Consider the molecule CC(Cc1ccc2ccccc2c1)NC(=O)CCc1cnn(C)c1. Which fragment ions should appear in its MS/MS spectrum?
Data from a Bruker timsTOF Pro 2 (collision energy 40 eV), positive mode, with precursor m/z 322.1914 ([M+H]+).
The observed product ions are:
TALL, above 30% of base peak: 141.0705 [C11H9+] | MEDIUM, 5-30%: 95.0605 [C5H7N2+]	137.0714 [C7H9N2O+]	169.1018 [C13H13+] | SHORT, below 5%: 128.0626 [C10H8+]	129.0696 [C10H9+]	154.0781 [C12H10+]
Ion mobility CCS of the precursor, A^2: 169.5
